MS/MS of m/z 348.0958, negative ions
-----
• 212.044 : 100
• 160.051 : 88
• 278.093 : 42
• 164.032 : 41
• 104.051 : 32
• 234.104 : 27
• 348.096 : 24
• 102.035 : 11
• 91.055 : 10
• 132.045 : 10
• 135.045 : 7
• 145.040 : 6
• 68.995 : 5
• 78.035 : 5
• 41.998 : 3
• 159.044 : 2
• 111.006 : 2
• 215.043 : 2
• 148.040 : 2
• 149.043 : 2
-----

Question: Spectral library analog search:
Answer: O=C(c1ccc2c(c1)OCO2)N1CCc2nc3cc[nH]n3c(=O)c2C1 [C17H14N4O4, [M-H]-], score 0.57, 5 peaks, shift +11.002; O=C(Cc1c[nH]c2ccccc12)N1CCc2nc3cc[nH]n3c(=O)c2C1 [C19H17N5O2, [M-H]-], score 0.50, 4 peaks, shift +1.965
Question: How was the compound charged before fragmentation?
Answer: [M-H]-
Question: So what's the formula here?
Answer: C17H14F3N3O2
Question: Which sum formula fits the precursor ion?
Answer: C17H13F3N3O2-
Question: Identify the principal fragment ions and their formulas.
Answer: 278.093 C16H12N3O2-, 212.044 C9H5F3N3-, 160.051 C8H6N3O-
Question: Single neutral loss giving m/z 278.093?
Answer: CHF3
Question: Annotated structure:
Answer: N1(C(=O)c2cccc(C)c2)N=C(c2ccncc2)CC1(O)C(F)(F)F
Question: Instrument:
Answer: Orbitrap ID-X, MSn scans merged into one pseudo-MS2
Question: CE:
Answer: NCE 20/30/40/60 merged
